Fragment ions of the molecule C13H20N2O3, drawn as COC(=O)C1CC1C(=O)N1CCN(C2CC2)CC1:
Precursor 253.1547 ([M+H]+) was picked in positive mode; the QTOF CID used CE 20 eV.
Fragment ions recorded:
- Faint (0-5%): 138.0549
- Moderate (5-30%): 253.1552,127.0395,127.1237
- Intense (30-100%): 221.1292
